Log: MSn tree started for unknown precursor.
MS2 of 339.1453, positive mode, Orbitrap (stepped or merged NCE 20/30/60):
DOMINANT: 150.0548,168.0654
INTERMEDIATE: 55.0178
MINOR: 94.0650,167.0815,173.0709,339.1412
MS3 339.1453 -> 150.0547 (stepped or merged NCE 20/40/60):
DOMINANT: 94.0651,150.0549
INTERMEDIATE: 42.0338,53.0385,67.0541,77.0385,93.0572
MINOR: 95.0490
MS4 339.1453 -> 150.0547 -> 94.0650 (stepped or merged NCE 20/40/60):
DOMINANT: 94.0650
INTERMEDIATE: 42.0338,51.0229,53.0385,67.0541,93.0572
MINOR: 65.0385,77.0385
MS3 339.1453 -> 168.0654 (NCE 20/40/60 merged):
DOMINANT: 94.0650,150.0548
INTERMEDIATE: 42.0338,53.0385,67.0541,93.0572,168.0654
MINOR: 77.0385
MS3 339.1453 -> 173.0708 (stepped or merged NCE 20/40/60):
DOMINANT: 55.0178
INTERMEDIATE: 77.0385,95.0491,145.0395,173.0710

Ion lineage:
C18H19N4O3+ -(C10H11N3O)-> C8H8NO2+ -(C2O2)-> C6H8N+
C18H19N4O3+ -(C8H10N2O2)-> C10H9N2O+
ADDUCT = [M+H]+
FORMULA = C18H18N4O3
SMILES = Cc1cc(C)c(C(=O)NCCc2nc(-c3ccccc3)no2)c(=O)[nH]1
NAME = EiM08-38895
